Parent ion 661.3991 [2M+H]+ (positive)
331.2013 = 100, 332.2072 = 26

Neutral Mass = 330.1943
Formula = C19H26N2O3
Instrument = Bruker timsTOF Pro 2
Collision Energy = 20 eV
